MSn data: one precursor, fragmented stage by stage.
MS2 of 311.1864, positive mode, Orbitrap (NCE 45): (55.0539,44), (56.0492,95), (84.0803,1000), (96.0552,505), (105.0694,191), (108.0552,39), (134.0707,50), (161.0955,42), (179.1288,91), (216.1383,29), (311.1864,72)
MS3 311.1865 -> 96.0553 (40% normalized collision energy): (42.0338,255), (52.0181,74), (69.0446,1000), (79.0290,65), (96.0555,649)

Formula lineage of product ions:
C18H23N4O+ -(C14H17NO)-> C4H6N3+
ADDUCT: [M+H]+
FORMULA: C18H22N4O
SMILES: c1(CCC(=O)N2CCC(Nc3ccncn3)CC2)ccccc1
